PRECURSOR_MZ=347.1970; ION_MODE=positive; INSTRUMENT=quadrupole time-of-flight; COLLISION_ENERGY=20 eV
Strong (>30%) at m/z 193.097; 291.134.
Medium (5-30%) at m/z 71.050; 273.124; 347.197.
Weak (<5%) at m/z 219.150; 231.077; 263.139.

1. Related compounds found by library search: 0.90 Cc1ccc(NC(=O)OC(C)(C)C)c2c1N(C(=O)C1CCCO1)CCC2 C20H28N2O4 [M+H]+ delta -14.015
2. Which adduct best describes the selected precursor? [M+H]+
3. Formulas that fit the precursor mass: C19H26N2O4 (+1.3 ppm), C22H25F3 (-3.2 ppm), C14H27ClN6O2 (+3.8 ppm); 39 CHNOPSFCl formulas within 10 ppm
4. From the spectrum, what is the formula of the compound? C19H26N2O4
5. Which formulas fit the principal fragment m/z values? 291.134 C15H19N2O4+; 273.124 C15H17N2O3+; 193.097 C10H13N2O2+; 71.050 C4H7O+
6. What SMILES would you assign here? c1(NC(=O)OC(C)(C)C)cccc2c1CCCN2C(=O)C1CCCO1
